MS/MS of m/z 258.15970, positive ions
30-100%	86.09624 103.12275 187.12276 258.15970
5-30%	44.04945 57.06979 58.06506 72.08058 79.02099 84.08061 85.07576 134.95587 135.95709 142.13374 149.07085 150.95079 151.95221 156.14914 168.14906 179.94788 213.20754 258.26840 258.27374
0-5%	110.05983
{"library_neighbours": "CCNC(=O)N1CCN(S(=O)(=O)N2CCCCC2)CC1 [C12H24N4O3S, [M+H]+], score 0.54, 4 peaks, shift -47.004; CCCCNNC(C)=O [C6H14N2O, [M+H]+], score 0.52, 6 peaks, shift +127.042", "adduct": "[M+H-H2O]+", "candidate_formulas": "C15H21N3O2 (-1.4 ppm), C10H22ClN7 (+1.7 ppm), C10H21F4N3O (+3.3 ppm), C8H21N9S (-3.9 ppm); 5 CHNOPSFCl formulas within 5 ppm", "formula": "C15H21N3O2", "rdbe": "7", "instrument": "Orbitrap ID-X", "collision_energy": "30% (normalized)"}
